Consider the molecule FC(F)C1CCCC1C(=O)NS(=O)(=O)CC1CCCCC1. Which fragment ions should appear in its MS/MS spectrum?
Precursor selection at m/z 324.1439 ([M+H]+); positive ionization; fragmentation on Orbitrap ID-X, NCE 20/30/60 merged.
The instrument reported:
# high, above 30% of base peak
55.0540 [C4H7+]	97.1009 [C7H13+]	164.0882 [C7H12F2NO+]	324.1422	81.0695 [C6H9+]	99.0601 [C6H8F+]
# mid, 5-30%
79.0539 [C6H7+]	134.0596	162.0912	147.0614 [C7H9F2O+]	160.0752	146.0773 [C7H10F2N+]
